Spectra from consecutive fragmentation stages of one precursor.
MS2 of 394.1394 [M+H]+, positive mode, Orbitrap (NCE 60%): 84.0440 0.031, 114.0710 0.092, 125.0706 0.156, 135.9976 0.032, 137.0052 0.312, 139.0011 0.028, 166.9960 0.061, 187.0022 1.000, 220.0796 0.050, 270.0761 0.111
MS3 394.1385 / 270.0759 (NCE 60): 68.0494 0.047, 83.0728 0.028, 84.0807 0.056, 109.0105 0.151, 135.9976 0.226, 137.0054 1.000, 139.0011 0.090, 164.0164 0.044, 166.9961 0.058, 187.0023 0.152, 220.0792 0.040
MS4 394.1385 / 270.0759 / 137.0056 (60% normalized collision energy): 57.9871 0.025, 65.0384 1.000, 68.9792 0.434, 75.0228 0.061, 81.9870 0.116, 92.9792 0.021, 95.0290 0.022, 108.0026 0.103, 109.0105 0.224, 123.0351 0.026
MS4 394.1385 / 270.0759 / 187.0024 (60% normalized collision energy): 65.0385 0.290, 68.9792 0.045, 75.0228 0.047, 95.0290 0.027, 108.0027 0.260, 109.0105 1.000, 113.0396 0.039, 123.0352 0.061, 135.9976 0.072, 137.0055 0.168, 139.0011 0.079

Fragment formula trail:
C19H22F2N3O2S+, minus C6H8N2O gives C13H14F2NOS+, minus C6H9F2N gives C7H5OS+
C19H22F2N3O2S+, minus C6H8N2O gives C13H14F2NOS+, minus C5H9N gives C8H5F2OS+
1. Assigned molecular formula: C19H21F2N3O2S
2. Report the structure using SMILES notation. Cc1cc(OC2CCCN(C(=O)c3ccccc3SC(F)F)C2)nc(C)n1
